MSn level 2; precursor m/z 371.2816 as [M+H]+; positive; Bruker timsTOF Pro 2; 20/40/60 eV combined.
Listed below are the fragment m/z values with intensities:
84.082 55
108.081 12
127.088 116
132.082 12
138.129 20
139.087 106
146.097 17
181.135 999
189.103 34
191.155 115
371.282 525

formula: C22H34N4O
smiles: C1CC(N(C)c2ccccc2)CCN1C(=O)NC1CCN(CC2CC2)CC1
